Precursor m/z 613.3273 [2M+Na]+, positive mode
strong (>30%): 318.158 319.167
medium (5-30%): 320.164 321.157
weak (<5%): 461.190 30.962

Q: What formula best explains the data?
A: C18H21N3O
Q: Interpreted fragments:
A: 318.158 C18H21N3NaO+
Q: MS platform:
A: Bruker timsTOF Pro 2
Q: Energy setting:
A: 20 eV
Q: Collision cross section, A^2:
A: 257.1
